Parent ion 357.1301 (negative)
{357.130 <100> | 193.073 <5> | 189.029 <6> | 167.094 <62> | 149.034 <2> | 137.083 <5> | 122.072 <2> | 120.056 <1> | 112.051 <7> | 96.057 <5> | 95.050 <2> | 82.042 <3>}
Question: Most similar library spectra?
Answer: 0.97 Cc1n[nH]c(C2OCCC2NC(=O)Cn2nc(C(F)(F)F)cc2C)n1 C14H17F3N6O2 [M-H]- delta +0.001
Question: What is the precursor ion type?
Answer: [M-H]-
Question: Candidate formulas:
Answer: C9H20F6N6S (-0.2 ppm), C14H17F3N6O2 (+2.4 ppm), C15H31ClO3S2 (-8.2 ppm); 89 CHNOPSFCl formulas within 10 ppm
Question: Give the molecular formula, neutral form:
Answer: C14H17F3N6O2
Question: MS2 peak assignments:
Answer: 193.073 C8H9N4O2-, 189.029 C7H4F3N2O-, 167.094 C7H11N4O-, 137.083 C6H9N4-, 112.051 C4H6N3O-
Question: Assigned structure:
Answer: Cc1n[nH]c(C2OCCC2NC(=O)Cn2cc(C)c(C(F)(F)F)n2)n1
Question: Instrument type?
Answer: Bruker timsTOF Pro 2
Question: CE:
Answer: 20/40/60 eV combined
Question: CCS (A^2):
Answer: 177.0
